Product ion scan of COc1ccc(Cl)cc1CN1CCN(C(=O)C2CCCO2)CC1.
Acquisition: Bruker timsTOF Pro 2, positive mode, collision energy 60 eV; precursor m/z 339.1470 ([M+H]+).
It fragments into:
89.039:20 91.055:6 99.000:11 125.016:100 127.031:3 155.027:4
